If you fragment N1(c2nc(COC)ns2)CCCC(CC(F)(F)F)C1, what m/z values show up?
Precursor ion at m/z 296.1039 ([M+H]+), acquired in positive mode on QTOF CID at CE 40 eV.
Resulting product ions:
71.990	365
99.001	43	C3H3N2S+
117.051	50	C6H7F2+
137.057	44	C6H8F3+
138.054	60	C5H7F3N+
141.049	21
165.077	45
166.084	775	C7H11F3N+
191.080	47
198.056	224
223.051	20
224.060	999
226.056	61
264.078	121	C10H13F3N3S+
Collision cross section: 158.4
